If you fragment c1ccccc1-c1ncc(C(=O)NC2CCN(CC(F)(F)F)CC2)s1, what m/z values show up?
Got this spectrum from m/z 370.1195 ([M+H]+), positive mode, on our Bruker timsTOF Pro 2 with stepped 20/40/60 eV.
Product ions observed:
{370.120, 100} <C17H19F3N3OS+>,{160.022, 90},{188.017, 65} <C10H6NOS+>,{166.085, 29} <C7H11F3N+>,
{162.038, 19},{116.050, 4},{133.011, 3},{138.053, 3} <C5H7F3N+>
CCS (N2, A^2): 186.5
